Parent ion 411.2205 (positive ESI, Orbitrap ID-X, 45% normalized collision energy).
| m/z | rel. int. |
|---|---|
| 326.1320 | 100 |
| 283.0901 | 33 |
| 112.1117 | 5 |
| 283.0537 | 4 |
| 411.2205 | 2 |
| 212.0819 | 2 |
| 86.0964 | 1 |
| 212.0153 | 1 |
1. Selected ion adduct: [M+H]+
2. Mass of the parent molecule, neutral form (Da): 410.2140
3. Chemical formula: C23H30N4OS
4. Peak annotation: 326.1320 C18H20N3OS+, 283.0901 C16H15N2OS+, 112.1117 C7H14N+
5. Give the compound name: N-[2-(PIPERIDIN-1-YL)ETHYL]-4-[6-(THIOMORPHOLIN-4-YL)PYRIDIN-3-YL]BENZAMIDE
6. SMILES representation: O=C(NCCN1CCCCC1)c1ccc(-c2ccc(N3CCSCC3)nc2)cc1
